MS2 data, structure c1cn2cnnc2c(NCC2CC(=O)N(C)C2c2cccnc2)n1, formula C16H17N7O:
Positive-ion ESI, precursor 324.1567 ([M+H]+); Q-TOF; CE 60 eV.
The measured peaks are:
HIGH (>30%): [94.0407; 117.0579 [C8H7N+]; 118.0656 [C8H8N+]; 121.0514 [C5H5N4+]; 130.0658 [C9H8N+]; 148.0622 [C6H6N5+]; 156.0813]
MID (5-30%): [67.0301; 77.0395 [C6H5+]; 80.0502 [C5H6N+]; 91.0551; 92.0505 [C6H6N+]; 103.0549 [C8H7+]; 128.0504 [C9H6N+]; 146.0611 [C9H8NO+]; 184.0753]
Collision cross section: 175.3
